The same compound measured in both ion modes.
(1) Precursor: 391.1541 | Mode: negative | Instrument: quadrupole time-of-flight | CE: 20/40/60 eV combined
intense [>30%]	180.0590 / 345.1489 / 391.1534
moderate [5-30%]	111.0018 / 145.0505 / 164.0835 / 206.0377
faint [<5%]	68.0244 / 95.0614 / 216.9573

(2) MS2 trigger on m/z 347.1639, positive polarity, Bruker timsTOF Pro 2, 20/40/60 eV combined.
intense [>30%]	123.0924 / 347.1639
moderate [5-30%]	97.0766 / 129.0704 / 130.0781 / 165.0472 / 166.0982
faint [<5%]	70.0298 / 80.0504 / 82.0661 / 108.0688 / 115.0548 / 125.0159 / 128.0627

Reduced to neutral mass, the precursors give 346.1559 from 391.1541 as [M+HCOO]-, 346.1566 from 347.1639 as [M+H]+.
Deduce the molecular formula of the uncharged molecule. C18H23ClN4O
Peak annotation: from the [M+H]+ precursor, 166.0982 C8H12N3O+, 165.0472 C10H10Cl+, 130.0781 C10H10+, 123.0924 C7H11N2+, 97.0766 C5H9N2+
Structure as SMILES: Cc1nn(C)cc1C(C)NC(=O)NC(c1ccc(Cl)cc1)C1CC1
